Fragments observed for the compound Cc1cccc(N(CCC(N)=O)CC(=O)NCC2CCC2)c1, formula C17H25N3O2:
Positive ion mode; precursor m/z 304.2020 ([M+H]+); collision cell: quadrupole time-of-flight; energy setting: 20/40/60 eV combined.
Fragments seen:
tall, over 30%: 98.097 120.081 245.166 | medium, 5 to 30%: 134.097 174.092 191.119 233.166 304.203
